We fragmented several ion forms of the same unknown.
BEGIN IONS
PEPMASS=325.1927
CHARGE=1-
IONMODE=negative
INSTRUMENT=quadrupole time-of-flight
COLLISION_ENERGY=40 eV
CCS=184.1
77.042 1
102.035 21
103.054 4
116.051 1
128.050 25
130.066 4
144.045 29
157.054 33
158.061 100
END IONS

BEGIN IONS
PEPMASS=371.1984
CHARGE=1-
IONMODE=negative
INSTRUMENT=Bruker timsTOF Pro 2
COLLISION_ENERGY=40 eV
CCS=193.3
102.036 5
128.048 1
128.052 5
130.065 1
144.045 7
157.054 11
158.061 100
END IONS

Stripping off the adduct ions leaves 326.2000 from 325.1927 as [M-H]-, 326.2002 from 371.1984 as [M+HCOO]-.
1. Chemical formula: C20H26N2O2
2. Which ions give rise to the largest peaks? from the [M+HCOO]- precursor, 158.061 C10H8NO-; 157.054 C10H7NO-; 144.045 C9H6NO-; 128.052 C9H6N-
3. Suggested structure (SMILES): O=C(Cn1ccc(=O)c2ccccc21)NCCCC1CCCCC1
4. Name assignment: N-(3-cyclohexylpropyl)-2-(4-oxo-1,4-dihydroquinolin-1-yl)acetamide
